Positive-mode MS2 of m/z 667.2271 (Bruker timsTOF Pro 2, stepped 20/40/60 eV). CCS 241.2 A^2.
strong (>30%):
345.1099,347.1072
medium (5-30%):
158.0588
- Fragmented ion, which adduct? [2M+Na]+
- Anyone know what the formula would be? C15H19ClN4O2
- Ion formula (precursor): C30H38Cl2N8NaO4+
- Top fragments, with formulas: 158.0588 C8H9NNaO+
- Anyone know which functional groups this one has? amide, pyridine, pyrazole, aryl chloride
- Structural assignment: Cc1cc(C)c(CNC(=O)Cn2nc(C)c(Cl)c2C)c(=O)[nH]1
- Common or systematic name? 2-(4-chloro-3,5-dimethyl-1H-pyrazol-1-yl)-N-[(4,6-dimethyl-2-oxo-1,2-dihydropyridin-3-yl)methyl]acetamide
